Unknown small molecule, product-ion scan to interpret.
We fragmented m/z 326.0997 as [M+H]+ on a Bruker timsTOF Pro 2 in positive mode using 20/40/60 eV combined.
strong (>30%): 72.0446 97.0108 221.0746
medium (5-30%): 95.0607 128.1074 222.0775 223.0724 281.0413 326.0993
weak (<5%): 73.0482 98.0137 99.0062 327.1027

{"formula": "C14H19N3O2S2", "smiles": "CC(C)C(Sc1nnc(Cc2cccs2)o1)C(=O)N(C)C"}
